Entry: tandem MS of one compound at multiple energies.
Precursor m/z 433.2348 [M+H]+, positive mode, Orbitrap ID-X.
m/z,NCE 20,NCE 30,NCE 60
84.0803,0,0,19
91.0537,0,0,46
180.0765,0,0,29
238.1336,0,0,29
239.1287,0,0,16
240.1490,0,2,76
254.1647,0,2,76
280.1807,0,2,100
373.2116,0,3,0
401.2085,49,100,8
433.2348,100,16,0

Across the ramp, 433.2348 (C24H29N6O2+) is the base peak at the low end and 280.1807 (C18H22N3+) at the high end.
FRAGMENTS: 401.2085 C23H25N6O+; 280.1807 C18H22N3+; 254.1647 C16H20N3+; 240.1490 C15H18N3+; 238.1336 C15H16N3+; 180.0765 C8H10N3O2+; 91.0537 C7H7+; 84.0803 C5H10N+
FORMULA: C24H28N6O2
SMILES: COC(=O)c1cnc(N2CCN(c3nnc(Cc4ccccc4)c(C)c3C)CC2C)cn1
